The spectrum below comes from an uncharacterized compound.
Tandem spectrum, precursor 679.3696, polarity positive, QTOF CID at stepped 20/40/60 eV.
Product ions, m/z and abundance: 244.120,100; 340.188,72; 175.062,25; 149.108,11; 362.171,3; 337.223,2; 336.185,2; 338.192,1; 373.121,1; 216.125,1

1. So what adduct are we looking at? [2M+H]+
2. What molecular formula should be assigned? C17H21N7O
3. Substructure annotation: amide; pyrrolidine; pyrazole; pyrimidine
4. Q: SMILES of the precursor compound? c1(C(=O)N2CCCC2c2cn(C)nc2C)nc2nc(C)cc(C)n2n1
